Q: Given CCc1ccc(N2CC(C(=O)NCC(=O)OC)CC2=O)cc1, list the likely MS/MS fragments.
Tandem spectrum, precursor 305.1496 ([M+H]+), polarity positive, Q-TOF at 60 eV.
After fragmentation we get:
<mz_values>77.0392 79.0549 89.0392 90.0473 91.0552 92.0625 103.0554 104.0501 105.0568 105.0707 106.0656 115.0549 117.0573 118.0657 119.0736 128.0498 130.0656 132.0814 134.0971</mz_values>
<intensity_values>166 143 43 69 130 71 104 23 36 81 236 24 35 207 834 64 101 69 999</intensity_values>
